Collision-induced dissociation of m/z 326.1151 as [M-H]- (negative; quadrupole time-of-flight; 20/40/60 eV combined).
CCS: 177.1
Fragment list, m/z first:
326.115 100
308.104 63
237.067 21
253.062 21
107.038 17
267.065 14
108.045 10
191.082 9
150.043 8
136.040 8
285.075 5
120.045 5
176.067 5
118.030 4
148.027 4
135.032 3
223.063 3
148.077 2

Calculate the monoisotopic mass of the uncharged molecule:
327.1219
Formula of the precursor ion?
C17H16N3O4-
Peak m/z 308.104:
C17H14N3O3-
Predicted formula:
C17H17N3O4
Predicted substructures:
amide; nitro; benzene ring; pyridine
Connectivity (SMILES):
Cc1cc(=O)c(C(=O)N(Cc2ccc([N+](=O)[O-])cc2)C2CC2)c[nH]1
